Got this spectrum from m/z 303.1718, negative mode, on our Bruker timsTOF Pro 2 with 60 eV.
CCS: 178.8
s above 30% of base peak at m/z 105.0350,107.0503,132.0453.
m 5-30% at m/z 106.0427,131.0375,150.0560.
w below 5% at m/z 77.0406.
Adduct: [M-H]-. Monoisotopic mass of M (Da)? 304.1787. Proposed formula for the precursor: C17H23N2O3-. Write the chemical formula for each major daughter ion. 150.0560 C8H8NO2-, 132.0453 C8H6NO-, 131.0375 C8H5NO-, 107.0503 C7H7O-, 105.0350 C7H5O-. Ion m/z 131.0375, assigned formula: C8H5NO-. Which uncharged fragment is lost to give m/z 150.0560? C9H15NO. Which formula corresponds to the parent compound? C17H24N2O3. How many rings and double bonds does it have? 7. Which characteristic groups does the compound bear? amide; phenol; benzene ring. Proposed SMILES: Cc1ccc(O)c(C(=O)NC(CC(N)=O)C2CCCCC2)c1.
